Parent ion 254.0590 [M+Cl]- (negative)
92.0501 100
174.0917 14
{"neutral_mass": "219.0895", "formula": "C12H13NO3", "fragments": "174.0917 C11H12NO-; 92.0501 C6H6N-", "smiles": "CC1CC1C(=O)Nc1ccc(C(=O)O)cc1", "instrument": "Orbitrap ID-X", "collision_energy": "NCE 60"}
